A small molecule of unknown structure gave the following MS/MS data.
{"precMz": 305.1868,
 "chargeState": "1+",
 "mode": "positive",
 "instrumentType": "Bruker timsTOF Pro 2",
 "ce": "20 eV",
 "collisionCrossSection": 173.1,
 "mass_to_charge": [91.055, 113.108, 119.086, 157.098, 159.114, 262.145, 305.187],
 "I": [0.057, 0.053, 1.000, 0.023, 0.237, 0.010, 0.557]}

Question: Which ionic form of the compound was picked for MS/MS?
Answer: [M+H]+
Question: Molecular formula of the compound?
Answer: C17H24N2O3
Question: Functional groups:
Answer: carboxylic acid, amide, tertiary amine, benzene ring, piperazine
Question: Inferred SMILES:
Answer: CC(C(=O)O)N1CCN(C(=O)C(C)(C)c2ccccc2)CC1
Question: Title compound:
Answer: 2-[4-(2-methyl-2-phenylpropanoyl)piperazin-1-yl]propanoic acid
